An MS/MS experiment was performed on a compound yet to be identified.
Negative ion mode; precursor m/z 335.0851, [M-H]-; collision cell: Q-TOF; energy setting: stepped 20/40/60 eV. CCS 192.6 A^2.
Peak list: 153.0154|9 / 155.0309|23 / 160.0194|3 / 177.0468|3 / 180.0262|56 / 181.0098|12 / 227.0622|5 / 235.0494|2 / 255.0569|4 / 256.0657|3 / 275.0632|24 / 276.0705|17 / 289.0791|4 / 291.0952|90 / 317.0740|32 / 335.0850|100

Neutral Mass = 336.0922
Precursor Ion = C16H13F2N2O4-
Fragments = 317.0740 C16H11F2N2O3-; 291.0952 C15H13F2N2O2-; 275.0632 C14H9F2N2O2-; 155.0309 C8H5F2O-; 153.0154 C8H3F2O-
Neutral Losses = H2O (water) to 317.0740; CO2 (carbon dioxide) to 291.0952; C2H4O2 (acetic acid) to 275.0632
Formula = C16H14F2N2O4
Rdbe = 10
Groups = carboxylic acid; phenol; benzene ring; pyrimidine; aryl fluoride
Smiles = Cc1nc(C=Cc2cc(F)c(O)c(F)c2)[nH]c(=O)c1CCC(=O)O
